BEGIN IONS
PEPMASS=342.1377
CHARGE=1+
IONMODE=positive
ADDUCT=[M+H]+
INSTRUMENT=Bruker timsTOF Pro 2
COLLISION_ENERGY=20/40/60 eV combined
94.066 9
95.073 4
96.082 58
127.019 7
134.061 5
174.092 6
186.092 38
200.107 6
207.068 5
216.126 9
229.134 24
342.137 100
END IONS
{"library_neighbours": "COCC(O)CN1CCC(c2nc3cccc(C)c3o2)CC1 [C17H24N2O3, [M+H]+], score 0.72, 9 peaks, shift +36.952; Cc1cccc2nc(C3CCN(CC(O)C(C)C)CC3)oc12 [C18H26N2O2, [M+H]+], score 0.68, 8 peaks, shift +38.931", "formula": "C19H20ClN3O", "rdbe": "11", "smiles": "Cc1cccc2nc(C3CCN(Cc4ncccc4Cl)CC3)oc12"}
